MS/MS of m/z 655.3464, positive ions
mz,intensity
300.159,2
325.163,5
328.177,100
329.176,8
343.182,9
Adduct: [2M+H]+
Neutral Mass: 327.1695
Formula: C17H21N5O2
Instrument: Bruker timsTOF Pro 2
Collision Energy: 20 eV
Ccs: 238.2
